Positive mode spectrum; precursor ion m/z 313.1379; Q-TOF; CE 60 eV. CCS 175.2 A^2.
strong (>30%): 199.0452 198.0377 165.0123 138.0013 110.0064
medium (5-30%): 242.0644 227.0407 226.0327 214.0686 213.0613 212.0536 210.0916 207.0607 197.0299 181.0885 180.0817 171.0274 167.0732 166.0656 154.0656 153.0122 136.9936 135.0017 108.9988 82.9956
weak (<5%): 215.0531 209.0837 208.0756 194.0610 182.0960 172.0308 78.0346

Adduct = [M+H]+
Formula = C18H20N2OS
Groups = amide; benzene ring; pyridine; pyrrolidine
Smiles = Cc1ccc(C)c(Sc2ncccc2C(=O)N2CCCC2)c1
Name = 2-[(2,5-dimethylphenyl)sulfanyl]-3-(pyrrolidine-1-carbonyl)pyridine
